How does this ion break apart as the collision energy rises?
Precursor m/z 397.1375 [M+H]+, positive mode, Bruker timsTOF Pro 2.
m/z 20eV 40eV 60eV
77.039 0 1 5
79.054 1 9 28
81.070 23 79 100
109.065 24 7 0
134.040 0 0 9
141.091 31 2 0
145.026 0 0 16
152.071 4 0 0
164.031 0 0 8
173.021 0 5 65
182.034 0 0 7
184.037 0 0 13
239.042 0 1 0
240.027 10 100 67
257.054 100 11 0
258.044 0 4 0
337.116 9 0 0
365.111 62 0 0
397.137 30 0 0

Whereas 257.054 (C11H8F3N2O2+) is the most intense fragment under gentle conditions, 81.070 (C6H9+) prevails under harsh ones.
Q: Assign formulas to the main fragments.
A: 365.111 C18H16F3N2O3+; 257.054 C11H8F3N2O2+; 240.027 C11H5F3NO2+; 184.037 C9H5F3N+; 145.026 C7H4F3+; 141.091 C8H13O2+; 109.065 C7H9O+; 81.070 C6H9+
Q: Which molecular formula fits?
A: C19H19F3N2O4
Q: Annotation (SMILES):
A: COC(=O)C1CCC(NC(=O)c2cc(-c3ccccc3C(F)(F)F)on2)CC1
